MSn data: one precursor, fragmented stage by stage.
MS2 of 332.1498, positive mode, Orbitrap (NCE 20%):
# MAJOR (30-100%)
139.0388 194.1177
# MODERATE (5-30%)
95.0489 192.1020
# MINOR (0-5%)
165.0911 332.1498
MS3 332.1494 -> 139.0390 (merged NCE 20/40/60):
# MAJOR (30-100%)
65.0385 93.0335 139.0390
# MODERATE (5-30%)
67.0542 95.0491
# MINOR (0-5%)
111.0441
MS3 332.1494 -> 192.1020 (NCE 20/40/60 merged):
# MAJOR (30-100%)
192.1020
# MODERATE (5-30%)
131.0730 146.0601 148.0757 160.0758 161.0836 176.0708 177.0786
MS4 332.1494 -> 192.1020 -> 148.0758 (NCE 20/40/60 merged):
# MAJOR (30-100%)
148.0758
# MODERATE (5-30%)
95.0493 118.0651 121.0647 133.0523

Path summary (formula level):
C18H22NO5+ -(C11H15NO2)-> C7H7O3+
C18H22NO5+ -(C7H8O3)-> C11H14NO2+ -(C2H4O)-> C9H10NO+
adduct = [M+H]+
formula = C18H21NO5
smiles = COc1cc2c(cc1OC)CN(C(C)c1ccc(C(=O)O)o1)CC2
